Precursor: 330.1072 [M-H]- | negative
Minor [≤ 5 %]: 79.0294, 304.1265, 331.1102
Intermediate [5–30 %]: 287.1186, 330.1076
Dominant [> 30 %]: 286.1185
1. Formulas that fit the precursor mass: C14H16F3N3O3 (+0.3 ppm), C11H21Cl2F2N5 (+0.8 ppm), C8H17F3N7O2P (+3.4 ppm), C9H20ClF2N7S (-3.8 ppm); 58 CHNOPSFCl formulas within 10 ppm
2. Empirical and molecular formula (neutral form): C14H16F3N3O3
3. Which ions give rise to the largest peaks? 286.1185 C13H15F3N3O-
4. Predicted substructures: carboxylic acid, amide, trifluoromethyl
5. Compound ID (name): 5-[(1-cyclohexyl-2,2,2-trifluoroethyl)carbamoyl]pyrazine-2-carboxylic acid
6. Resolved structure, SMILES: O=C(O)c1cnc(C(=O)NC(C2CCCCC2)C(F)(F)F)cn1
7. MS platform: Bruker timsTOF Pro 2
8. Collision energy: 20 eV
9. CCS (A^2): 182.7
